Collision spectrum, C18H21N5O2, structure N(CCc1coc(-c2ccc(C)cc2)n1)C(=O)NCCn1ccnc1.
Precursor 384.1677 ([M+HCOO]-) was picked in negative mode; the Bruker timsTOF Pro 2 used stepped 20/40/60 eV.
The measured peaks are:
major [30-100%]	67.030, 153.079, 338.162
moderate [5-30%]	227.082
minor [0-5%]	201.105, 270.126
